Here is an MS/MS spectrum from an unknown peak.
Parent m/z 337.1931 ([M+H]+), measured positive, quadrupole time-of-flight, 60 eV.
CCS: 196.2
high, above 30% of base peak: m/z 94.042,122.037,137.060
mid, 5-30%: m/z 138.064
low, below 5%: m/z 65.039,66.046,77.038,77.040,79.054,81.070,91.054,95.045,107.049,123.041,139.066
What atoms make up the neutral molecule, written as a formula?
C18H25FN2O3
Propose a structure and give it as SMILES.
COc1cc(CNC(=O)C2(F)CCNC2)ccc1OC1CCCC1
